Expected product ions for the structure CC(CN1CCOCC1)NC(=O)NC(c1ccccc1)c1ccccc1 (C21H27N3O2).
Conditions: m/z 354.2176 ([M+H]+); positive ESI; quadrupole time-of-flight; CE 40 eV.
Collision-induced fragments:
#m/z,интенсивность,отнесение
128.107,22,C7H14NO+
152.062,6,
165.070,7,C13H9+
167.086,100,C13H11+
171.113,9,C8H15N2O2+
CCS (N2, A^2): 189.5
